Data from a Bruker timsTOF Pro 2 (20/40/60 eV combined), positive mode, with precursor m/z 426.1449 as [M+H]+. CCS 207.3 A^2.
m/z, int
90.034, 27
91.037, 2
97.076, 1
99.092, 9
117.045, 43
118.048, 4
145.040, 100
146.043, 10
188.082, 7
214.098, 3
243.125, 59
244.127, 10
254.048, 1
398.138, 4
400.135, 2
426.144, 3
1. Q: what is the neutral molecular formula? C20H20ClN7O2
2. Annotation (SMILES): O=C(CN1CCN(C(=O)c2cccc(-n3cnnn3)c2)CC1)Nc1ccccc1Cl
